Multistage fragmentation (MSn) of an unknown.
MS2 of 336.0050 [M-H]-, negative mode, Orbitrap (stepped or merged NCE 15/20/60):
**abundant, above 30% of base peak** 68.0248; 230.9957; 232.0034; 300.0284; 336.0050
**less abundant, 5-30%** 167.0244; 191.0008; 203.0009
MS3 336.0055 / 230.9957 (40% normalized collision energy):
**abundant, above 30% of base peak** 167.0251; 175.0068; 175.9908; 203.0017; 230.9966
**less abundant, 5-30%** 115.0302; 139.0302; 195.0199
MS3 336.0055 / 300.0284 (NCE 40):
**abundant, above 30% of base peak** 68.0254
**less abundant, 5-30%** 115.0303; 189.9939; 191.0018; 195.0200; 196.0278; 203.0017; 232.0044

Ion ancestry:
C13H8Cl2N5O2-, minus C2H4ClN3 gives C11H4ClN2O2-
C13H8Cl2N5O2-, minus ClH gives C13H7ClN5O2-
{"formula": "C13H9Cl2N5O2", "smiles": "Cc1onc(-c2c(Cl)cccc2Cl)c1C(=O)Nn1cnnc1"}
